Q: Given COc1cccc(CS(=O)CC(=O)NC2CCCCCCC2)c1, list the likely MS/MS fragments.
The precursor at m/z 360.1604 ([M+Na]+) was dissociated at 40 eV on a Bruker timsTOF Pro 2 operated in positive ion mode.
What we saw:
95.035 44
108.042 25
134.058 53
135.044 53
135.065 33
191.129 188
239.095 999
241.088 44
